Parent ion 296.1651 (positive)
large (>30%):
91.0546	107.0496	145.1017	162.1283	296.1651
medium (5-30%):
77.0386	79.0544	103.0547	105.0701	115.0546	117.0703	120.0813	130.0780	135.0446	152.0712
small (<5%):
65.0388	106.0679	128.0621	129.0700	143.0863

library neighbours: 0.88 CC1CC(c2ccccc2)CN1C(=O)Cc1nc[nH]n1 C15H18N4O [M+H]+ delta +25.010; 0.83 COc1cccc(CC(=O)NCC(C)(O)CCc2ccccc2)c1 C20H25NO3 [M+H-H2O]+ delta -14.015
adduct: [M+H]+
candidate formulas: C12H21N7S (-0.3 ppm), C14H24F3NS (-1.1 ppm), C19H21NO2 (+2.0 ppm), C14H22ClN5 (+4.9 ppm), C12H18FN7O (+7.2 ppm); 18 CHNOPSFCl formulas within 10 ppm
formula: C19H21NO2
precursor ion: C19H22NO2+
fragments: 162.1283 C11H16N+, 107.0496 C7H7O+, 91.0546 C7H7+
smiles: O=C(Cc1ccccc1O)NC(Cc1ccccc1)C1CC1
instrument: Bruker timsTOF Pro 2
collision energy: 20/40/60 eV combined
ccs: 168.4
